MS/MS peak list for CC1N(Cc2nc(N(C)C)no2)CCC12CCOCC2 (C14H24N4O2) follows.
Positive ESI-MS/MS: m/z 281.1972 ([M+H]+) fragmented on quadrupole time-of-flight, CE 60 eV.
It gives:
67.0540 | 28 <C5H7+>
77.0388 | 36 <C6H5+>
79.0545 | 33 <C6H7+>
81.0700 | 41 <C6H9+>
91.0541 | 25 <C7H7+>
95.0859 | 49 <C7H11+>
124.1120 | 100 <C8H14N+>
168.1394 | 39 <C10H18NO+>
CCS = 168.7
